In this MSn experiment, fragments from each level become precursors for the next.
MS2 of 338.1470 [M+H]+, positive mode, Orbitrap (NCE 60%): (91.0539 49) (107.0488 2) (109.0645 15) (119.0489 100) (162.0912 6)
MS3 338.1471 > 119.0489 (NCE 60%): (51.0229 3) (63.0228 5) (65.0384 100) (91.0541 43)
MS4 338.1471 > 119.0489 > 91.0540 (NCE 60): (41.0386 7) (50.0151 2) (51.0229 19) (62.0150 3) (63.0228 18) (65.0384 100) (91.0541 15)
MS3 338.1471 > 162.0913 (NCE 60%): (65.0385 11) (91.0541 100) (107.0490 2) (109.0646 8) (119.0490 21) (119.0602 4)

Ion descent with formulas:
C17H19F3N3O+ -(C9H12F3N3)-> C8H7O+ -(CO)-> C7H7+
C17H19F3N3O+ -(C7H7F3N2)-> C10H12NO+
FORMULA	C17H18F3N3O
SMILES	Cc1ccccc1C(=O)NCCn1nc(C(F)(F)F)cc1C1CC1
